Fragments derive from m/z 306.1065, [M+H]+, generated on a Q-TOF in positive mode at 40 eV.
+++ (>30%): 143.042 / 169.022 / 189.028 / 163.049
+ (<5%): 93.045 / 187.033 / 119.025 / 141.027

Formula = C12H14F3N3O3
Smiles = c1cc(NC(=O)NC2(CO)CCOC2)cnc1C(F)(F)F
